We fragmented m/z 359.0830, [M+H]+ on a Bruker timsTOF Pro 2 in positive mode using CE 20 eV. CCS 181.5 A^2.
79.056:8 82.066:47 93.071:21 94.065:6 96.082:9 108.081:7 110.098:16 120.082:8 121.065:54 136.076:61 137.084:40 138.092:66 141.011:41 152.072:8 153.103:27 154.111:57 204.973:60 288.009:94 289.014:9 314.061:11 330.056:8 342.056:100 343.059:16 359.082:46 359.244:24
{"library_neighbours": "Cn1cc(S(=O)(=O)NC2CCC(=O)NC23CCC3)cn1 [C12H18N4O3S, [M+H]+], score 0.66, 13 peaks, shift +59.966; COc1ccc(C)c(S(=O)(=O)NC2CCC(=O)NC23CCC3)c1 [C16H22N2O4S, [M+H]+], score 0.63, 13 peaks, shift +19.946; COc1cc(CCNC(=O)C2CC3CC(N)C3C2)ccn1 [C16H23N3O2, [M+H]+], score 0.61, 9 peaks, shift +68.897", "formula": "C15H19ClN2O4S", "fragments": "342.056 C15H17ClNO4S+; 288.009 C11H11ClNO4S+; 204.973 C7H6ClO3S+; 138.092 C8H12NO+; 136.076 C8H10NO+", "smiles": "COc1ccc(Cl)c(S(=O)(=O)NC2CCC(=O)NC2C2CC2)c1"}
